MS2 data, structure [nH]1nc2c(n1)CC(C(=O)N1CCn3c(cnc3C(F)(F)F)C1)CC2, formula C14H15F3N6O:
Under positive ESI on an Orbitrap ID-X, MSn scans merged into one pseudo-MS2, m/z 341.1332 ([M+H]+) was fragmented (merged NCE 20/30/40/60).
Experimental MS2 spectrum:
5-30% | 44.0495 [C2H6N+]	95.0490 [C6H7O+]	124.0756 [C7H10NO+]	190.0587 [C7H7F3N3+]	321.1273 [C14H15F2N6O+]
>30% | 67.0540 [C5H7+]	70.0286 [C3H4NO+]	94.0650 [C6H8N+]	96.0807 [C6H10N+]	102.0149	122.0711 [C6H8N3+]	149.0321 [C5H4F3N2+]	192.0743 [C7H9F3N3+]	218.0538 [C8H7F3N3O+]	313.1273	341.1331 [C14H16F3N6O+]
